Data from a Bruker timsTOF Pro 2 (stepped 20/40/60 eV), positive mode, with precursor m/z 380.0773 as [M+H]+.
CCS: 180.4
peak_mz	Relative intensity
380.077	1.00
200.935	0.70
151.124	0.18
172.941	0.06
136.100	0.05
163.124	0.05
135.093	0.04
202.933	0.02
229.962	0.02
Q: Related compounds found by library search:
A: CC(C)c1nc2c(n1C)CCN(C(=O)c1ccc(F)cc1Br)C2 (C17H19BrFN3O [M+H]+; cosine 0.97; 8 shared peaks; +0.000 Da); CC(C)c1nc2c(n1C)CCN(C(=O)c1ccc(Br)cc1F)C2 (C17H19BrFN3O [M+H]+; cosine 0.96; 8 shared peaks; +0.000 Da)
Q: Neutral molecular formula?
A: C17H19BrFN3O
Q: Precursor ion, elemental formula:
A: C17H20BrFN3O+
Q: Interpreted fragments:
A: 200.935 C7H3BrFO+, 172.941 C6H3BrF+, 136.100 C8H12N2+
Q: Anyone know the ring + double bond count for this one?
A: 9
Q: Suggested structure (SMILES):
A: CC(C)c1nc2c(n1C)CCN(C(=O)c1c(F)cccc1Br)C2
